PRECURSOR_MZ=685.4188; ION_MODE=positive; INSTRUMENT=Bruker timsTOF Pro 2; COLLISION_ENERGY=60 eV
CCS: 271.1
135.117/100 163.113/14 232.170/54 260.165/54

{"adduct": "[2M+H]+", "neutral_mass": "342.2056", "formula": "C19H26N4O2", "smiles": "C1C2CC3CC(C2)CC1(C(=O)N1CCCC1C(=O)Nc1cn[nH]c1)C3"}
